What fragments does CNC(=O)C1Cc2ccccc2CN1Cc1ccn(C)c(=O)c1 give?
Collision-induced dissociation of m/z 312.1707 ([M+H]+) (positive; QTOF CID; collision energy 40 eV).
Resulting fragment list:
253.134 100 C16H17N2O+
94.065 92 C6H8N+
130.066 84 C9H8N+
122.060 35 C7H8NO+
251.118 33 C16H15N2O+
124.076 20 C7H10NO+
123.068 19 C7H9NO+
149.072 17 C8H9N2O+
144.081 10 C10H10N+
224.108 6 C15H14NO+
225.139 6 C15H17N2+
110.060 6 C6H8NO+
182.097 5
236.107 5 C16H14NO+
212.107 3 C14H14NO+
